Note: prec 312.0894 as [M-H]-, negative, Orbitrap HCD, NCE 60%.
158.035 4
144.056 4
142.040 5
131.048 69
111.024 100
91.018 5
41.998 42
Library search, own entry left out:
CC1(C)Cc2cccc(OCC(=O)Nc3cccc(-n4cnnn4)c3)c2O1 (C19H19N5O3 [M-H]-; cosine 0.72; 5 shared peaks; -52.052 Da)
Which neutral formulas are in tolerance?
C15H20FNOS2 (-1.1 ppm), C18H19NS2 (+2.5 ppm), C15H12FN5O2 (-2.6 ppm); 24 CHNOPSFCl formulas within 5 ppm
Best-fit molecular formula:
C15H12FN5O2
Notable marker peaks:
41.998 = cyanate
Report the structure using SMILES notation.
O=C(COc1ccc(F)cc1)Nc1ccc(-n2cnnn2)cc1
